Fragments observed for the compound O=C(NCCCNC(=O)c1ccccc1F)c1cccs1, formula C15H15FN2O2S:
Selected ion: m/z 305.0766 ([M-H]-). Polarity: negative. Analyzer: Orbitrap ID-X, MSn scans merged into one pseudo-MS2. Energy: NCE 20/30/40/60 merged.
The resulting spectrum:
40.0065 21
41.0143 3
41.9981 57 CNO-
61.9705 3
63.9623 3
75.0235 5 C6H3-
78.9733 7
79.9812 3
81.0457 100 C4H5N2-
82.9956 49 C4H3S-
92.0505 14 C6H6N-
95.0297 12 C6H4F-
156.0123 26
174.0559 2
183.0562 6 C11H7N2O-
201.0665 61 C11H9N2O2-
209.0383 14 C9H9N2O2S-
221.0714 2
305.0748 47 C15H14FN2O2S-
